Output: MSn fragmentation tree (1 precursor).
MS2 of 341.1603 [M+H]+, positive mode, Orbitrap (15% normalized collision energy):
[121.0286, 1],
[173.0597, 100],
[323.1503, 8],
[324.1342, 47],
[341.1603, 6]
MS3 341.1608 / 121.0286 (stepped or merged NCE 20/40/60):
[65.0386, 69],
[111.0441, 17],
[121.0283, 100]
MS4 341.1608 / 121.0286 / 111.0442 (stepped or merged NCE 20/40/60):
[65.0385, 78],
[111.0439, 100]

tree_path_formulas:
C18H21N4O3+, minus C11H16N4O gives C7H5O2+
1. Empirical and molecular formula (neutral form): C18H20N4O3
2. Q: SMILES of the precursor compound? C#CCCOc1ccc(C(=O)Nc2c(C(N)=O)n[nH]c2C(C)C)cc1
